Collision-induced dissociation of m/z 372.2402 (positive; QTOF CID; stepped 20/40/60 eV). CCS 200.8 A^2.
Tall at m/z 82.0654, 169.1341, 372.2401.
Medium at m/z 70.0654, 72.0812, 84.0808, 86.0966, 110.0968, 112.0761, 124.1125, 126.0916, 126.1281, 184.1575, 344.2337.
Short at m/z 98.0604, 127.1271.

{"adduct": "[M+H]+", "formula": "C20H29N5O2", "smiles": "COc1ccc(C)c(-c2cn(CC(=O)NC3CCN(C(C)C)CC3)nn2)c1"}
